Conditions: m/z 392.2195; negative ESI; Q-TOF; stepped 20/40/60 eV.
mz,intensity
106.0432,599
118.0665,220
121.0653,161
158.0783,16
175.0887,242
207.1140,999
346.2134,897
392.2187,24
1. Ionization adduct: [M+HCOO]-
2. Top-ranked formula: C19H29N3O3
3. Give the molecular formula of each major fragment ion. 346.2134 C19H28N3O3-, 207.1140 C11H15N2O2-, 175.0887 C10H11N2O-, 121.0653 C8H9O-, 118.0665 C8H8N-
4. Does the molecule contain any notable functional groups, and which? amide; methoxy; urea; benzene ring
5. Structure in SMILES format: COc1ccccc1CCNC(=O)CNC(=O)NC1CCC(C)CC1
